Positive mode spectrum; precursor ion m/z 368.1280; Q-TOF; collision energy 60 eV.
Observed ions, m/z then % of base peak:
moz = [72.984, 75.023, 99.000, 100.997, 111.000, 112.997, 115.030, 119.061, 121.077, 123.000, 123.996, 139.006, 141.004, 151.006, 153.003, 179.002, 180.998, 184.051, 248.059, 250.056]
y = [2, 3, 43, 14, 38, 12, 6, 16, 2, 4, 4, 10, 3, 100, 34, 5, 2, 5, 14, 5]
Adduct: [M+H]+
Neutral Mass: 367.1200
Formula: C19H18ClN5O
Rdbe: 13
Groups: amide; benzene ring; pyridine; aryl chloride
Smiles: CCCc1nc(C(=O)N2CCc3cnccc32)nn1-c1ccccc1Cl
